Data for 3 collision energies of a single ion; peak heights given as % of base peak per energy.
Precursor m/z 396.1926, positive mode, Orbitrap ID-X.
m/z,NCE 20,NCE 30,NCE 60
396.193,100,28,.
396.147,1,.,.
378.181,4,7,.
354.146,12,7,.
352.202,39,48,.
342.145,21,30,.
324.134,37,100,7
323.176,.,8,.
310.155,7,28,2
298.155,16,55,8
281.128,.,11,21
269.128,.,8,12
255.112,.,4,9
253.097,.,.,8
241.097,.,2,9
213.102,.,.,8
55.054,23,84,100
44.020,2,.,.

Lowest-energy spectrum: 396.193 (C22H26N3O4+) on top. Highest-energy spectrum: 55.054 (C4H7+) on top.
{"adduct": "[M+H]+", "formula": "C22H25N3O4", "smiles": "O=C1Nc2nc(-c3c(O)cccc3OCC3CC3)cc(C3CCCNC3)c2CO1"}
